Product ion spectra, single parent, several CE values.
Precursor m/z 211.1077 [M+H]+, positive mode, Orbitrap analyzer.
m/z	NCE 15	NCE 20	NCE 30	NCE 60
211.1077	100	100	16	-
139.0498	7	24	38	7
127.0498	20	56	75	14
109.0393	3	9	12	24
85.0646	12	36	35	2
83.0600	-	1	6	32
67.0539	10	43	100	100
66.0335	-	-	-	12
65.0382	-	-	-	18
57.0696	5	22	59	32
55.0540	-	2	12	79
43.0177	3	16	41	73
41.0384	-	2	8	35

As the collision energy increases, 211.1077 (C10H15N2O3+) gives way to 67.0539 (C5H7+) as the dominant ion.
{"formula": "C10H14N2O3", "smiles": "Cc1nn(C2CCOCC2)cc1C(=O)O"}
